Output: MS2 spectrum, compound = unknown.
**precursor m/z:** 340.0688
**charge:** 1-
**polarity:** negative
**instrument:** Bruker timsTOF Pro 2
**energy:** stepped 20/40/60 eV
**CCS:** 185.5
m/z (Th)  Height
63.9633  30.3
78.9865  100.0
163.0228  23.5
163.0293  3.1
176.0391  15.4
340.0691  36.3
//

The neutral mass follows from [M-H]- as 340.0688 + 1.0073 = 341.0761 Da.
We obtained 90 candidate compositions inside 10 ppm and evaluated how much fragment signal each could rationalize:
C14H17FN3O2PS -0.7 ppm, 100%
C13H13F2N5O2S +0.8 ppm, 100%
C9H18F3NO7S +1.4 ppm, 100%
C15H19NO4S2 +1.5 ppm, 100%
C10H14F3N5O3S -2.5 ppm, 100%
Tied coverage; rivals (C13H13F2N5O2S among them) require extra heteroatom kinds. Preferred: C15H19NO4S2, +1.5 ppm, RDBE 7.
Reading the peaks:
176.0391 C6H10NO3S-, loss of C9H8OS
163.0293 C5H9NO3S-, loss of C10H9OS
163.0228 C9H7OS-, loss of C6H11NO3S
78.9865 CH3O2S-, loss of C14H15NO2S
63.9633 O2S-, loss of C15H18NO2S
The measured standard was N-(2-methanesulfonyl-2-methylpropyl)-5-(5-methylfuran-2-yl)thiophene-2-carboxamide (C15H19NO4S2), SMILES CC(C)(CNC(=O)c1ccc(-c2ccc(C)o2)s1)S(C)(=O)=O.
